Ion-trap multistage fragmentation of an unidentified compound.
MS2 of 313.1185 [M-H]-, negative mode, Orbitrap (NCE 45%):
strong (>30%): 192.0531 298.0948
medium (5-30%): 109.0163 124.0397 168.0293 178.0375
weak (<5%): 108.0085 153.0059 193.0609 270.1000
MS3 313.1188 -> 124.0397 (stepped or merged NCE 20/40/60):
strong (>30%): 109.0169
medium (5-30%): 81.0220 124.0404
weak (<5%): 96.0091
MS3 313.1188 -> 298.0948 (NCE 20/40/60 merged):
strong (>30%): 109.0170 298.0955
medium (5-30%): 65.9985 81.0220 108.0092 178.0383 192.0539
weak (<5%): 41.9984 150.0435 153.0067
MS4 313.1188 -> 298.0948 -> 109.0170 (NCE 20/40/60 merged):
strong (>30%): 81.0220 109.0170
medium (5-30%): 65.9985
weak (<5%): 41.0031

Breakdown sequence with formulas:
C17H17N2O4- -(C11H11NO2)-> C6H6NO2-
C17H17N2O4- -(CH3)-> C16H14N2O4- -(C11H11NO2)-> C5H3NO2-
Formula	C17H18N2O4
Smiles	COc1c[nH]c(C(=O)N2CCOC(c3ccccc3)C2)cc1=O
